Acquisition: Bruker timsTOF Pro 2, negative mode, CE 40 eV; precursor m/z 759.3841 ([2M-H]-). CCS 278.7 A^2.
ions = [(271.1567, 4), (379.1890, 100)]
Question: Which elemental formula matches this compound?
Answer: C20H24N6O2
Question: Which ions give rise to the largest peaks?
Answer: 379.1890 C20H23N6O2-, 271.1567 C15H19N4O-
Question: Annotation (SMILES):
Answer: Cc1nc(C(=O)N2CCC(C3OCCC3Nc3ccc(C#N)cn3)CC2)c[nH]1
